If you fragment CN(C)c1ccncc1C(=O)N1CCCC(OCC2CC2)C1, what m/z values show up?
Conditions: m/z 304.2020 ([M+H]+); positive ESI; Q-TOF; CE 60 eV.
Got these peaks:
[79.0420,28] [C5H5N+]
[80.0500,29] [C5H6N+]
[94.0658,26] [C6H8N+]
[107.0611,40] [C6H7N2+]
[121.0764,50] [C7H9N2+]
[133.0763,100] [C8H9N2+]
[149.0714,35] [C8H9N2O+]
[151.0871,31] [C8H11N2O+]
